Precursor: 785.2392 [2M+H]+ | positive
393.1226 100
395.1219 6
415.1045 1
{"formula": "C17H20N4O5S", "precursor_ion": "C34H41N8O10S2+", "fragments": "393.1226 C17H21N4O5S+", "instrument": "Bruker timsTOF Pro 2", "collision_energy": "20 eV", "ccs": "262.1"}
